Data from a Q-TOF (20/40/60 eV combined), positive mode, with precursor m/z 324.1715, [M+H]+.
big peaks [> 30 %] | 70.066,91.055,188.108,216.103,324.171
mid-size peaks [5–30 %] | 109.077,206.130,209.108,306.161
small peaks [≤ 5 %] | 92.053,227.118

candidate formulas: C14H24F3N3S (-0.2 ppm), C13H27Cl2N5 (-0.4 ppm), C12H21N9S (+0.5 ppm), C19H21N3O2 (+2.6 ppm), C12H26N3O5P (+10.0 ppm); 29 CHNOPSFCl formulas within 10 ppm
formula: C19H21N3O2
fragments: 306.161 C19H20N3O+, 216.103 C13H14NO2+, 206.130 C11H16N3O+, 188.108 C12H14NO+, 109.077 C6H9N2+, 91.055 C7H7+, 70.066 C4H8N+
smiles: Cc1cccc(NC(=O)C2CCCN2C(=O)Cc2ccccc2)n1
